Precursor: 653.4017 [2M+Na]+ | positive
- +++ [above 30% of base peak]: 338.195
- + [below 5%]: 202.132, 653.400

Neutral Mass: 315.2059
Formula: C17H25N5O
Precursor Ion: C34H50N10NaO2+
Smiles: CCCc1cc(C(=O)N2CCCCC2Cn2cc(C)cn2)[nH]n1
Instrument: Bruker timsTOF Pro 2
Collision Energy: stepped 20/40/60 eV
Ccs: 263.8
